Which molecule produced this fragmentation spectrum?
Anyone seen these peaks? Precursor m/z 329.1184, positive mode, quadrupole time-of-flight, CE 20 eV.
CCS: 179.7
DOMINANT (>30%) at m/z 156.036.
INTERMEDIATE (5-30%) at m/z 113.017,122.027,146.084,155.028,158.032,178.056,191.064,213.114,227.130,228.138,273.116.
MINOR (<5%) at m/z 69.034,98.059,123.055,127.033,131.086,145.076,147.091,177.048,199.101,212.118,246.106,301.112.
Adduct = [M+H]+
Neutral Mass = 328.1106
Precursor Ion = C15H17N6OS+
Fragments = 155.028 C6H7N2OS+, 113.017 C4H5N2S+
Formula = C15H16N6OS
Rdbe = 11
Groups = thioether, benzene ring
Smiles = Cc1ccc(C)c(-n2nnnc2SCc2nnc(C3CC3)o2)c1
